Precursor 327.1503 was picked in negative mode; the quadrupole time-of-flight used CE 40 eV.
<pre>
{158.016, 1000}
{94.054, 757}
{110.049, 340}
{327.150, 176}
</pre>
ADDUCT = [M-H]-
FORMULA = C14H24N4O3S
FRAGMENTS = 158.016 C5H6N2O2S-; 94.054 C5H6N2-
RDBE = 5
GROUPS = amide, sulfonamide, piperidine, pyrazole
SMILES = c1(C)[nH]nc(C)c1S(=O)(=O)N1CCCC(C(=O)N(C)CC)C1
